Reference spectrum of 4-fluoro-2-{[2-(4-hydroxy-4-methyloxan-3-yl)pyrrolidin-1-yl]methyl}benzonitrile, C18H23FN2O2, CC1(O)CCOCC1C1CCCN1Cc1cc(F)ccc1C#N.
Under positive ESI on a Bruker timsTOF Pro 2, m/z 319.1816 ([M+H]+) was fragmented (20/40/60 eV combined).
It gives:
mass:107.0300 I:6 label:C7H4F+
mass:134.0413 I:63 label:C8H5FN+
mass:163.0676 I:4 label:C9H8FN2+
mass:203.0993 I:100 label:C12H12FN2+
mass:301.1719 I:8 label:C18H22FN2O+
mass:319.1833 I:62 label:C18H24FN2O2+
Collision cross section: 169.5
